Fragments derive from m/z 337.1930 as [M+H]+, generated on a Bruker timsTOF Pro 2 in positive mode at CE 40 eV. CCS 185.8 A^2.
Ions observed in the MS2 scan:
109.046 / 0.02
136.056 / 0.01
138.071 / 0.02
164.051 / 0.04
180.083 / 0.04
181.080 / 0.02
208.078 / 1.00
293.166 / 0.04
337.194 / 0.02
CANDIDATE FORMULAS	C18H25FN2O3 (+2.4 ppm), C16H30FO4P (-2.5 ppm), C13H26ClFN6O (+4.9 ppm); 33 CHNOPSFCl formulas within 10 ppm
FORMULA	C18H25FN2O3
DIAGNOSTIC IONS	109.046 = fluorobenzyl
GROUPS	amide; alcohol; aniline nitrogen; benzene ring; morpholine; aryl fluoride
SMILES	O=C(NC(CO)C1CCCC1)c1ccc(N2CCOCC2)c(F)c1
